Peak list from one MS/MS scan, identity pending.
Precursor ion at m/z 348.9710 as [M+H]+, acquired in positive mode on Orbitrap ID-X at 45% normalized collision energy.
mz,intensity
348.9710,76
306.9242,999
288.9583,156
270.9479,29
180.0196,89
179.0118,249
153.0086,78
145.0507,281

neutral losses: C3H6 (propene) to 306.9242
formula: C10H10ClIN4
groups: pyrazole; pyrimidine; aryl chloride
smiles: CC(C)n1cc(-c2ccnc(Cl)n2)c(I)n1
